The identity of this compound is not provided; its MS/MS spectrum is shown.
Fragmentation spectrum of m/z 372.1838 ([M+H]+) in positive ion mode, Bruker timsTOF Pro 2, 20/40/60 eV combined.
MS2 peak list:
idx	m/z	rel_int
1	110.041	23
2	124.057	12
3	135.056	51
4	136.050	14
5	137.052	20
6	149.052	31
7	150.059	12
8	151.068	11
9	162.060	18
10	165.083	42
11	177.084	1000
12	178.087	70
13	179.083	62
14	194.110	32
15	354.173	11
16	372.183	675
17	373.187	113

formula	C19H22FN5O2
rdbe	11
smiles	CC1Cc2c(C(=O)NCCc3nc4ccc(F)cc4n3C)n[nH]c2C(C)O1
